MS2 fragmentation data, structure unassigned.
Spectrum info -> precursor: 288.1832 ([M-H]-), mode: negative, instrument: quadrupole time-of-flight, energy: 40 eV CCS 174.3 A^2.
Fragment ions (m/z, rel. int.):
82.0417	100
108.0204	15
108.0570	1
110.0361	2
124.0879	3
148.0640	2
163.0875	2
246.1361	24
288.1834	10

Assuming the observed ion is [M-H]-, M is 288.1832 + 1.0073 = 289.1905 Da.
Of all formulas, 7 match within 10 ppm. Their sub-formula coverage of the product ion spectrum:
C15H23N5O +0.7 ppm, 100%
C13H28N3O2P -5.0 ppm, 88%
C14H27NO5 +5.4 ppm, 87%
C14H28ClN3O -5.6 ppm, 86%
Final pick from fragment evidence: C15H23N5O, at +0.7 ppm, RDBE 7.
Main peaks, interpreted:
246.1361 C12H16N5O-, loss of propene (C3H6)
124.0879 C6H10N3-, loss of C9H12N2O
108.0204 C4H2N3O-, loss of C11H20N2
82.0417 C3H4N3-, loss of C12H18N2O
Cleavage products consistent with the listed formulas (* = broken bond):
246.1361 *n1nccc1NC(=O)C(C)c1c(C)nn(C)c1C
124.0879 *Nc1ccnn1C(C)C
108.0204 *C(=O)Nc1ccnn1*
82.0417 *Nc1ccnn1*
The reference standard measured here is N-[1-(propan-2-yl)-1H-pyrazol-5-yl]-2-(1,3,5-trimethyl-1H-pyrazol-4-yl)propanamide, C15H23N5O, Cc1nn(C)c(C)c1C(C)C(=O)Nc1ccnn1C(C)C.
